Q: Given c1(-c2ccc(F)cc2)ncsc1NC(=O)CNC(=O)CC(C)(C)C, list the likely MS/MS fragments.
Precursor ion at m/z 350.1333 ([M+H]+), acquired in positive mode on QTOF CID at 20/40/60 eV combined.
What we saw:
mz,intensity,formula
124.0567,10,
136.0566,31,
141.0179,17,
168.0287,14,
195.0393,95,C9H8FN2S+
207.0393,59,C10H8FN2S+
252.0606,85,C11H11FN3OS+
350.1338,100,C17H21FN3O2S+
